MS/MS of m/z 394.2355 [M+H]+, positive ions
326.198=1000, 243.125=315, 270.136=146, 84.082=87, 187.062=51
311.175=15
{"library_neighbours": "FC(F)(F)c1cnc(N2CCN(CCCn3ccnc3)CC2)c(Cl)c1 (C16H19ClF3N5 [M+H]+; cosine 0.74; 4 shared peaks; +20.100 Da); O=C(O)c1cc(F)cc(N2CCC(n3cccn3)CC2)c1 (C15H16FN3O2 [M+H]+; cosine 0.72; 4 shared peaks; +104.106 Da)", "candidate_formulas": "C21H27N7O (+1.3 ppm), C18H33F2N3O2S (+5.3 ppm), C13H28FN9O4 (+8.6 ppm); 45 CHNOPSFCl formulas within 10 ppm", "formula": "C21H27N7O", "fragments": "326.198 C18H24N5O+, 270.136 C14H16N5O+, 243.125 C13H15N4O+", "smiles": "CC(C)(C)c1cc(NC(=O)N2CCCC2Cn2ccnc2)n(-c2ccccn2)n1", "instrument": "Bruker timsTOF Pro 2", "collision_energy": "40 eV", "ccs": "205.5"}
